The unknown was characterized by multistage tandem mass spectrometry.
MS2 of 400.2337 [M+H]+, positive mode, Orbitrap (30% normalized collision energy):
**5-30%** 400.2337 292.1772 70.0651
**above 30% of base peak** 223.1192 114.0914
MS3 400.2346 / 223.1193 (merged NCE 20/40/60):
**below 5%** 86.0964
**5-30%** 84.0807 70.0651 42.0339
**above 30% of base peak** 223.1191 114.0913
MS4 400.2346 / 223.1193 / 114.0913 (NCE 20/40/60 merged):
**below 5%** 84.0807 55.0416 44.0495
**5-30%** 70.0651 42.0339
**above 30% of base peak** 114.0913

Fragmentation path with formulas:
C21H30N5O3+, minus C11H15NO gives C10H15N4O2+, minus C4H3N3O gives C6H12NO+
{"formula": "C21H29N5O3", "smiles": "COc1ccc(C2CCCN2C(=O)Nc2cnn(CCN3CCOCC3)c2)cc1"}
